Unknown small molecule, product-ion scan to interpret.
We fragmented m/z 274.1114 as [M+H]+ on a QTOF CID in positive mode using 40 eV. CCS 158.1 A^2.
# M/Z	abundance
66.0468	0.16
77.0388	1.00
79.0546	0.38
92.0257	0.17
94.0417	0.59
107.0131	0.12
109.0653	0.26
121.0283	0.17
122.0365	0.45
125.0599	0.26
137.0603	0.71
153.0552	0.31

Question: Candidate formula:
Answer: C12H19NO4S
Question: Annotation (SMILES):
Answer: CCN(CC)S(=O)(=O)c1ccc(OC)c(OC)c1
